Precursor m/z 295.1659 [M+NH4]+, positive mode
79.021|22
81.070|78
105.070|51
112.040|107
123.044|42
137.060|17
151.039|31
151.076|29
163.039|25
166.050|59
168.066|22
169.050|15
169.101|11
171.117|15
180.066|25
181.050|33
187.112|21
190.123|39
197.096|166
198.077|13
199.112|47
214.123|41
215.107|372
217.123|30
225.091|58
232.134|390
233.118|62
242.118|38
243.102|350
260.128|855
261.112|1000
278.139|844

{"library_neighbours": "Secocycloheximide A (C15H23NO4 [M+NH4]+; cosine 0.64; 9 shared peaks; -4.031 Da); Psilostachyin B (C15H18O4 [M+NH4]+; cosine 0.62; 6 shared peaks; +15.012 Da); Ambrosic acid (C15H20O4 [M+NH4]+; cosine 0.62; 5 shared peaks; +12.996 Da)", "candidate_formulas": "C8H19N7O2S (-0.1 ppm), C12H20FNO5 (-1.7 ppm), C8H16F5N5 (-1.8 ppm), C15H19NO4 (+2.4 ppm), C16H15N5 (-2.4 ppm); 7 CHNOPSFCl formulas within 5 ppm", "formula": "C15H19NO4", "fragments": "278.139 C15H20NO4+, 261.112 C15H17O4+, 260.128 C15H18NO3+", "class": "Lipids and lipid-like molecules > Prenol lipids > Terpene lactones", "name": "Pinthunamide", "smiles": "C(C(=O)CC12C(=O)OC3(C)CCC1CC32)=C(C)C(N)=O", "instrument": "Orbitrap ID-X", "collision_energy": "NCE 20"}
